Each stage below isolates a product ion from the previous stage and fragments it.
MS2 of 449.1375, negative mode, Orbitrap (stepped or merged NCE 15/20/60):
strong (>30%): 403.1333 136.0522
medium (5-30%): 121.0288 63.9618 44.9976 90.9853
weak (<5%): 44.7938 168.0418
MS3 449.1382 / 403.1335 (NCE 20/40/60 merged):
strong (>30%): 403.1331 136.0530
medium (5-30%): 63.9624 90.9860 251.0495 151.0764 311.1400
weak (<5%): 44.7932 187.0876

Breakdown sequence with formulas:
C21H25N2O7S-, minus CH2O2 gives C20H23N2O5S-
ADDUCT	[M+HCOO]-
FORMULA	C20H24N2O5S
SMILES	COc1ccc(CC(=O)Nc2cc(N3CCCS3(=O)=O)ccc2C)cc1OC
